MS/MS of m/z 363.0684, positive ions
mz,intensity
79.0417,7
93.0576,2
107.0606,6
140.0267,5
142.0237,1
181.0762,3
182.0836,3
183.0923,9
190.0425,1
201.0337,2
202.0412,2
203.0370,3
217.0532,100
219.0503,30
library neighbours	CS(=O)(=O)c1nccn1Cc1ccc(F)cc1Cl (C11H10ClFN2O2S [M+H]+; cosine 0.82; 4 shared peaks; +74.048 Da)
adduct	[M+H]+
candidate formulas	C16H15ClN4O2S (+1.9 ppm), C23H16Cl2 (-4.9 ppm), C12H13F2N4O5P (+5.4 ppm), C18H16Cl2N2O2 (+6.2 ppm); 153 CHNOPSFCl formulas within 10 ppm
formula	C16H15ClN4O2S
smiles	c1(Cl)ccc(N(Cc2cccnc2)S(=O)(=O)c2cnn(C)c2)cc1
instrument	Bruker timsTOF Pro 2
collision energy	40 eV
ccs	185.7
